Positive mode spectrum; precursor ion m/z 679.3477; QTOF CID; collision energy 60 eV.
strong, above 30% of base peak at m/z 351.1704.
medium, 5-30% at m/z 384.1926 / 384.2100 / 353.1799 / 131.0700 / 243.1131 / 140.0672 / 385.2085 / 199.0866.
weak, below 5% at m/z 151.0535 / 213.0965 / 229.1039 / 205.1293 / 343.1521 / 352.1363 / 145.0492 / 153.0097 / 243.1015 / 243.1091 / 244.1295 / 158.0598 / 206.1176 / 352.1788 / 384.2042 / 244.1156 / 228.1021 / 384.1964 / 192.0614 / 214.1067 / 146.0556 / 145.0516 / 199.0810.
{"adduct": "[2M+Na]+", "neutral_mass": "328.1787", "formula": "C19H24N2O3", "fragments": "228.1021 C14H14NO2+, 206.1176 C12H16NO2+, 158.0598 C10H8NO+", "smiles": "Cc1cccc(OC(C)C(=O)N2CCOCC2c2cccn2C)c1"}
